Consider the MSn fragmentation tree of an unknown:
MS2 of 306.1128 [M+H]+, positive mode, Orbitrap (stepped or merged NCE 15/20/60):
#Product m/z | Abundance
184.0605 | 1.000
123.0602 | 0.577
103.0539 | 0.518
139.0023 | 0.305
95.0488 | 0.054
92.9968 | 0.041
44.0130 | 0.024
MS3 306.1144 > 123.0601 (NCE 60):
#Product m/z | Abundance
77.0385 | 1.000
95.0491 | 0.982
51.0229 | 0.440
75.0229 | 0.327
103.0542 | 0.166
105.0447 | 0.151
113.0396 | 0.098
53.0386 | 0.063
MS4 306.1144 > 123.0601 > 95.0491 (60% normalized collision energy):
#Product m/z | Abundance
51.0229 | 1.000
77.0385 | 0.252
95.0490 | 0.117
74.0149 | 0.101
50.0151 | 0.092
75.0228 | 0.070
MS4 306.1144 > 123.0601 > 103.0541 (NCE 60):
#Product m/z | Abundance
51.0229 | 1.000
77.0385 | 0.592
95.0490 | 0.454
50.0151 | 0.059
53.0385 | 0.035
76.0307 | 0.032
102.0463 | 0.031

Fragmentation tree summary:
C16H17FNO4+ -(C8H9NO4)-> C8H8F+ -(FH)-> C8H7+
Formula: C16H16FNO4
Smiles: c1(C(=O)N(CC)C(C)c2ccc(F)cc2)cc(C(=O)O)co1
